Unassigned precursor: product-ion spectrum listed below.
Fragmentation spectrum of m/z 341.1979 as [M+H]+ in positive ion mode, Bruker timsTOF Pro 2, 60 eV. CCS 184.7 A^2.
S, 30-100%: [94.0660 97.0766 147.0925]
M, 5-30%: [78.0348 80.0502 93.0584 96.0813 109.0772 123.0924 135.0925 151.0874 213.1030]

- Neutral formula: C19H24N4O2
- Molecular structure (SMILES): COC1CC(c2nc(C)c(C)[nH]2)N(CCOc2ccc(C#N)cc2)C1
